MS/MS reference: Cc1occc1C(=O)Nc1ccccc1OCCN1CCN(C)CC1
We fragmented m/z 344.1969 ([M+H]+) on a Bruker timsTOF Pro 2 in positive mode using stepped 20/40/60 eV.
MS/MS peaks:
#mass  relative abundance  Annotation
70.0651  15  C4H8N+
84.0807  32  C5H10N+
97.0761  3  C5H9N2+
98.0839  9  C5H10N2+
109.0287  19  C6H5O2+
112.0997  5  C6H12N2+
127.1234  100  C7H15N2+
344.1973  71  C19H26N3O3+
Collision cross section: 178.2
